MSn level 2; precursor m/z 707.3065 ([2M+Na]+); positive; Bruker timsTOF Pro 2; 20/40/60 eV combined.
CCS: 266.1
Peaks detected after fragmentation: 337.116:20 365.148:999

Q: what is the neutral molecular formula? C19H22N2O4
Ion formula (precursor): C38H44N4NaO8+
Assigned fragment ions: 365.148 C19H22N2NaO4+
What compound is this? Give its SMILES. c1cc(C(CC(=O)OC)NC(=O)c2cccnc2OCC)ccc1C
